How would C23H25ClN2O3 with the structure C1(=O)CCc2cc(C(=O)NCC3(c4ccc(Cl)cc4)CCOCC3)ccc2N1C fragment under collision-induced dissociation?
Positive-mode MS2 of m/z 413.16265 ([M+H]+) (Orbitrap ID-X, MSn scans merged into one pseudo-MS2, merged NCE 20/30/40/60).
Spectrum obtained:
[188.07058,100] [C11H10NO2+] [117.05721,31] [C8H7N+] [91.05415,20] [C7H7+] [132.08070,18] [C9H10N+] [160.07566,7] [C10H10NO+] [115.05419,7] [C9H7+] [89.03848,7] [C7H5+] [142.06515,7] [C10H8N+] [118.06505,6] [C8H8N+] [178.08635,6] [131.07289,6] [C9H9N+] [90.04631,5] [C7H6+]
